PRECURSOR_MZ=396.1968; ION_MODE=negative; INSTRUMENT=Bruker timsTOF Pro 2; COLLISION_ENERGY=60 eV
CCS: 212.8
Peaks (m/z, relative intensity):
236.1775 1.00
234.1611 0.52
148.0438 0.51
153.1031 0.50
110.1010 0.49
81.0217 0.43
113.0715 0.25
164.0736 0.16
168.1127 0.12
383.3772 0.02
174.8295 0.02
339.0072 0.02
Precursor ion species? [M-H]-
Candidate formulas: C19H31N3O4S (+1.4 ppm), C21H33Cl2N3 (-2.7 ppm), C16H29F6NO3 (-2.7 ppm), C17H28FN7OS (-4.9 ppm); 65 CHNOPSFCl formulas within 10 ppm
Which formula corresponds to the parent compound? C19H31N3O4S
Key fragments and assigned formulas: 164.0736 C6H14NO2S-, 153.1031 C8H13N2O-, 148.0438 C5H10NO2S-, 113.0715 C5H9N2O-, 81.0217 C4H3NO-
Unsaturation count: 6
Molecular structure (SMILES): O=C(C1CCCN1C(=O)C1CCCC1)N1CC(S(=O)(=O)NC2CCCC2)C1
